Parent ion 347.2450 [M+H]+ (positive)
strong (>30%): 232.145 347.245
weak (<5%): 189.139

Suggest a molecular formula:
C19H30N4O2
Which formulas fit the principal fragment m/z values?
232.145 C13H18N3O+
Compute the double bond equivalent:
7
Translate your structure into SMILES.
CC1CN(C(=O)NC2CCN(C(C)c3ccncc3)CC2)C(C)CO1
Instrument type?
Bruker timsTOF Pro 2
Collision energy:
20 eV
Collision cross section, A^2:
187.6
